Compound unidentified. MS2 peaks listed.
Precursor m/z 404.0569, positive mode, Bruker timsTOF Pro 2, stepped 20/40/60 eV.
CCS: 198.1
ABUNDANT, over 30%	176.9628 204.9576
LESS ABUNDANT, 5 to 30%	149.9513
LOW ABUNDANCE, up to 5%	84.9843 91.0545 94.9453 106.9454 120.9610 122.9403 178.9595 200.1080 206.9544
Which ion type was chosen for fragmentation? [M+H]+
MONOISOTOPIC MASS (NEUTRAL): 403.0490
Formula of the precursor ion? C19H16Cl2N3O3+
Top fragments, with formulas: 204.9576 C6H3Cl2N2O2+, 176.9628 C5H3Cl2N2O+
Label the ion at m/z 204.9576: C6H3Cl2N2O2+
If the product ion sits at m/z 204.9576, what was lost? C13H13NO
MolecularFormula: C19H15Cl2N3O3
Compute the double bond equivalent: 13
What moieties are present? amide, benzene ring, aryl chloride
Identify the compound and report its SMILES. O=C(Cn1ncc(Cl)c(Cl)c1=O)Nc1ccc(OCc2ccccc2)cc1
